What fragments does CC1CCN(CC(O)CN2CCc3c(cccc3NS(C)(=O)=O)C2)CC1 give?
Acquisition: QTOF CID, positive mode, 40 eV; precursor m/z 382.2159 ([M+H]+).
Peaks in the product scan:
Dominant	112.1124 [C7H14N+] 156.1388 [C9H18NO+] 283.1120 [C13H19N2O3S+]
Intermediate	159.0922 [C10H11N2+] 160.0998 [C10H12N2+] 204.1264 [C12H16N2O+] 239.0849 [C11H15N2O2S+]
Minor	285.1081
Collision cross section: 184.5
